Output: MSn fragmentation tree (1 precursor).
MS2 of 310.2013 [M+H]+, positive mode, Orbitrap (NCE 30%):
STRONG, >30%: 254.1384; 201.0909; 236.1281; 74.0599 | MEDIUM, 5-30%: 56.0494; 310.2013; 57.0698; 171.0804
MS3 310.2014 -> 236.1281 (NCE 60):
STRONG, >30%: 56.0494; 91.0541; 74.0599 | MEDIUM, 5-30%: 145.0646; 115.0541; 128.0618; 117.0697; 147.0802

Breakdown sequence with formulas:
C17H28NO4+ -(C4H10O)-> C13H18NO3+
Q: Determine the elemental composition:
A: C17H27NO4
Q: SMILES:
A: CC(C)(C)NCC(O)COc1cccc2c1CC(O)C(O)C2
Q: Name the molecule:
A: nadolol
